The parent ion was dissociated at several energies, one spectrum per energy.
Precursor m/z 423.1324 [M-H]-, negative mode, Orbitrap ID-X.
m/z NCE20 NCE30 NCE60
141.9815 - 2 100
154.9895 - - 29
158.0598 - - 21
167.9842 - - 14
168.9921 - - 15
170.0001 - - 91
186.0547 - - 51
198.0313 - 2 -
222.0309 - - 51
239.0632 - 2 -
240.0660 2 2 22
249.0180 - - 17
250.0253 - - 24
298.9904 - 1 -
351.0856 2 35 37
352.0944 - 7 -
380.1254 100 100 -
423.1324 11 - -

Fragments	380.1254 C19H23ClNO5-; 240.0660 C14H10NO3-
Formula	C20H25ClN2O6
Smiles	CCOc1cc(C2NC(=O)N(C)C(C)=C2C(=O)OCC2CCCO2)cc(Cl)c1O
